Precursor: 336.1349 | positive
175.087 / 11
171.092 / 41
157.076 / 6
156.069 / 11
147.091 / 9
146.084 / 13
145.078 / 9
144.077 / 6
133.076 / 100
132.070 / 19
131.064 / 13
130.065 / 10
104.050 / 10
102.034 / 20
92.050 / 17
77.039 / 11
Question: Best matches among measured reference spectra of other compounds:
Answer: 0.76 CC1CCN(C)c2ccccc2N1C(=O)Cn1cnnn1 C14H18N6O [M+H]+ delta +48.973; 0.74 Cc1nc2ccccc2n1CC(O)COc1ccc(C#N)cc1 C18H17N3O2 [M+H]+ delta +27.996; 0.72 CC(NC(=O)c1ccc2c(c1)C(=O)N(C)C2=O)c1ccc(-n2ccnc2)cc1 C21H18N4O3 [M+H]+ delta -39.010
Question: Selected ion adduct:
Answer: [M+H]+
Question: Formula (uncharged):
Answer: C19H17N3O3
Question: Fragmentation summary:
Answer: 171.092 C11H11N2+; 133.076 C8H9N2+; 132.070 C8H8N2+; 102.034 C7H4N+; 92.050 C6H6N+
Question: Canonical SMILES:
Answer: CC1(C)C(=O)Nc2ccccc2N1C(=O)COc1ccccc1C#N
Question: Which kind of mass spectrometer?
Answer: Bruker timsTOF Pro 2
Question: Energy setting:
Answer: 60 eV
Question: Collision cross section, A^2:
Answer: 171.4
